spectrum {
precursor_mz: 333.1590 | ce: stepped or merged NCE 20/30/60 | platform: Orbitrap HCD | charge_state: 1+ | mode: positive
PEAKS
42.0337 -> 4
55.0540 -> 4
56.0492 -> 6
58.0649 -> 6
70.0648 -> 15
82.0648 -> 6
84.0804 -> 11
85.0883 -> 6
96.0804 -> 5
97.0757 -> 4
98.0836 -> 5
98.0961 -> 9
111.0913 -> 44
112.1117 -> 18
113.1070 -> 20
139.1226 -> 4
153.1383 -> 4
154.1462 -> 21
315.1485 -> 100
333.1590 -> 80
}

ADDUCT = [M+H]+
FORMULA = C13H24N4O4S
SMILES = Cc1onc(N)c1S(=O)(=O)N1CCN(CC(C)(C)O)C(C)C1
